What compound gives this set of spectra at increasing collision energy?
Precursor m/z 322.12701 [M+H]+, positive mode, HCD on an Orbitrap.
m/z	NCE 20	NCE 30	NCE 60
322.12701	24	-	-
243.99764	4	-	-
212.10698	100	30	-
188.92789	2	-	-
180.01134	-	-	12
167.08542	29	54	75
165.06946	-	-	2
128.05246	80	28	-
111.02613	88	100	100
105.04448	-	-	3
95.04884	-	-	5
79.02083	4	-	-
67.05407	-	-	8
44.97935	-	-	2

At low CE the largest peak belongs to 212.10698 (C14H14NO+); by high CE, 111.02613 (C6H7S+) is largest.
fragments	212.10698 C14H14NO+; 167.08542 C13H11+; 128.05246 C6H10NS+; 111.02613 C6H7S+
formula	C20H19NOS
smiles	O=C(Cc1ccc(-c2ccccc2)cc1)NCCc1cccs1
